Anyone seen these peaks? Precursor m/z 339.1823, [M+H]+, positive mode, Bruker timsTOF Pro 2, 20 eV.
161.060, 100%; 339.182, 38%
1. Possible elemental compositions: C19H22N4O2 (+2.2 ppm), C15H30O6S (-3.8 ppm), C14H20F2N8 (-8.5 ppm), C17H21F3N4 (+9.4 ppm); 38 CHNOPSFCl formulas within 10 ppm
2. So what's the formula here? C19H22N4O2
3. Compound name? N-{1-[4-(prop-2-en-1-yloxy)benzoyl]piperidin-4-yl}pyridazin-3-amine
4. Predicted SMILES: C(=O)(c1ccc(OCC=C)cc1)N1CCC(Nc2cccnn2)CC1
